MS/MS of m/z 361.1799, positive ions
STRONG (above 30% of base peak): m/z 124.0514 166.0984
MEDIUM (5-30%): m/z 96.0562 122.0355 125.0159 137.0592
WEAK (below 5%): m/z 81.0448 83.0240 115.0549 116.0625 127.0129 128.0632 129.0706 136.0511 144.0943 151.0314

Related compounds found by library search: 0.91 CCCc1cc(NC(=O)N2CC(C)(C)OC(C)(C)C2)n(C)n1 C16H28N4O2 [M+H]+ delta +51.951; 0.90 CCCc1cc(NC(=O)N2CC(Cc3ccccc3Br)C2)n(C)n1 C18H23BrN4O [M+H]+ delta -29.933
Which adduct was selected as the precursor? [M+H]+
What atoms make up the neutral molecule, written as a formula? C19H25ClN4O
MS2 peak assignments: 166.0984 C8H12N3O+, 124.0514 C5H6N3O+, 122.0355 C5H4N3O+
Substructures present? urea, benzene ring, piperidine, pyrazole, aryl chloride
Give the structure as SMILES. CCCc1cc(NC(=O)N2CCC(c3ccc(Cl)cc3)CC2)n(C)n1
Instrument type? Bruker timsTOF Pro 2
Which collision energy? 60 eV
Collision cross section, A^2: 200.8
